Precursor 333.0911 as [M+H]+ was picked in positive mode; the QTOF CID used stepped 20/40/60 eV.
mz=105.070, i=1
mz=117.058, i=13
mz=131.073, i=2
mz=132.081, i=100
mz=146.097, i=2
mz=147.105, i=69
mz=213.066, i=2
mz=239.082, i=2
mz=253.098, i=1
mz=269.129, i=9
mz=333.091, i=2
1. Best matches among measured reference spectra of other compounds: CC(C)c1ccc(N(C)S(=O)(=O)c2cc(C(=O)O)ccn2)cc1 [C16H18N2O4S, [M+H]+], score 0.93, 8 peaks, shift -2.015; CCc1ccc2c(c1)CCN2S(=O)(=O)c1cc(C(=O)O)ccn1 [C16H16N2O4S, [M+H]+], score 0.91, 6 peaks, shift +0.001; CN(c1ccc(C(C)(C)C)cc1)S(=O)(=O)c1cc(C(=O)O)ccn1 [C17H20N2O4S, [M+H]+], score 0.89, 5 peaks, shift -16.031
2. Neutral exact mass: 332.0831
3. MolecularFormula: C16H16N2O4S
4. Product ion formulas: 147.105 C10H13N+, 132.081 C9H10N+
5. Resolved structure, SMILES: CC1(C)CN(S(=O)(=O)c2cc(C(=O)O)ccn2)c2ccccc21
